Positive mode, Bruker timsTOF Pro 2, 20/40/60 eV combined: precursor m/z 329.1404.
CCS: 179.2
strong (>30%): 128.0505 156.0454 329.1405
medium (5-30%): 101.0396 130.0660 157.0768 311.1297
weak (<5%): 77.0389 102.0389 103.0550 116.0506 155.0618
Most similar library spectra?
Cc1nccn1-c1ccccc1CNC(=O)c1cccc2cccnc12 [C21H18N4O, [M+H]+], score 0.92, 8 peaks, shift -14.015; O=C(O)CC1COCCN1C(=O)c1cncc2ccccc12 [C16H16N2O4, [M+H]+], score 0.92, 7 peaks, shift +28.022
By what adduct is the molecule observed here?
[M+H]+
Formula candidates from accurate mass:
C10H25N4O4PS (-0.9 ppm), C20H16N4O (+2.2 ppm), C12H20N6O3S (+4.2 ppm); 50 CHNOPSFCl formulas within 10 ppm
Formula:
C20H16N4O
Can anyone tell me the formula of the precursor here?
C20H17N4O+
Identify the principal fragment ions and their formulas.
311.1297 C20H15N4+; 157.0768 C10H9N2+; 156.0454 C10H6NO+; 130.0660 C9H8N+; 128.0505 C9H6N+
Substructures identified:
amide; benzene ring; pyridine; imidazole
Which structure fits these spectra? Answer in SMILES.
O=C(NCc1ccccc1-n1ccnc1)c1cccc2cccnc12
